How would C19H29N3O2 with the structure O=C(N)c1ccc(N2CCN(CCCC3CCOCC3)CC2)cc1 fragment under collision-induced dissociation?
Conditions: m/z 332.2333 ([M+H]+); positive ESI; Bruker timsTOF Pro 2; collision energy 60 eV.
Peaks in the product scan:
Strong [above 30% of base peak]: [118.066 [C8H8N+], 120.082 [C8H10N+], 163.087 [C9H11N2O+]]
Medium [5-30%]: [77.039 [C6H5+], 79.055 [C6H7+], 91.055 [C7H7+], 103.019 [C7H3O+], 103.055 [C8H7+], 117.059 [C8H7N+], 132.045 [C8H6NO+], 146.061 [C9H8NO+], 147.056 [C8H7N2O+], 149.071 [C8H9N2O+], 189.103 [C11H13N2O+]]
Weak [below 5%]: [188.083 [C10H10N3O+], 203.108]
CCS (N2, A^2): 195.5
